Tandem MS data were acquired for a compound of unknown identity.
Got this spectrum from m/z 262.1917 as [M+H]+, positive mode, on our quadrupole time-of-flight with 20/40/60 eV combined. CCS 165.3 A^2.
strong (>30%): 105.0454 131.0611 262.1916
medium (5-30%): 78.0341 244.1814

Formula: C15H23N3O
Smiles: CC(C)(C)CC(O)CNCc1cn2ccccc2n1
